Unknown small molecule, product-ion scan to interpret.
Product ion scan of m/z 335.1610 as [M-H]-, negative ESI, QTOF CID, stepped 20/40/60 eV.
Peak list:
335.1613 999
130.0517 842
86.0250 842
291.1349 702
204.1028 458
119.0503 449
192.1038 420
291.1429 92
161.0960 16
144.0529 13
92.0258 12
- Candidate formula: C17H24N2O5
- Tentative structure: CCOc1ccc(CC(CNC(=O)C2COCCO2)C(N)=O)cc1
